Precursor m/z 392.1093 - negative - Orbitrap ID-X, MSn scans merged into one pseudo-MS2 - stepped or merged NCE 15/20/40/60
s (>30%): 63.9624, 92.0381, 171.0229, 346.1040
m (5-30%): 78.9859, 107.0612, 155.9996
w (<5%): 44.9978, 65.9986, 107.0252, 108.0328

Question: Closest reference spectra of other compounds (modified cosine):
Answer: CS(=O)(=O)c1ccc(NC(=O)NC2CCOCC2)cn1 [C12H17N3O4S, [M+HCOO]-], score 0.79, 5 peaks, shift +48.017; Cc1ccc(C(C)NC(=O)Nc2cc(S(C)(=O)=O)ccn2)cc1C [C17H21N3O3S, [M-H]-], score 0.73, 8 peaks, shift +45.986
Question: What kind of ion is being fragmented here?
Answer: [M+HCOO]-
Question: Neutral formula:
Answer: C14H19F2N3O3S
Question: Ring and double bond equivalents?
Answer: 6
Question: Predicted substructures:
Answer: sulfone, urea, pyridine
Question: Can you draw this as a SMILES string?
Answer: C1CC(F)(F)CC1CCNC(=O)Nc1cc(S(C)(=O)=O)ccn1
